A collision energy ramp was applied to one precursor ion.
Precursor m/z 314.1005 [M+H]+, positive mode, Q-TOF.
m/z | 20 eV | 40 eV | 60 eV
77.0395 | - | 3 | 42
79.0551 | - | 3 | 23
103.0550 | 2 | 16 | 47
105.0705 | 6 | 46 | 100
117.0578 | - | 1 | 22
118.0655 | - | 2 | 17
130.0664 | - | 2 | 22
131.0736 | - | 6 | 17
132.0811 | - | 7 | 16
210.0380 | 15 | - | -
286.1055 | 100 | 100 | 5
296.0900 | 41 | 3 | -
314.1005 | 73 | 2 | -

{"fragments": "296.0900 C15H13F3NO2+; 286.1055 C14H15F3NO2+; 210.0380 C7H7F3NO3+; 132.0811 C9H10N+; 118.0655 C8H8N+; 117.0578 C8H7N+", "formula": "C15H14F3NO3", "name": "1-{bicyclo[4.2.0]octa-1,3,5-triene-7-carbonyl}-3-(trifluoromethyl)pyrrolidine-3-carboxylic acid", "smiles": "O=C(C1Cc2ccccc21)N1CCC(C(=O)O)(C(F)(F)F)C1"}
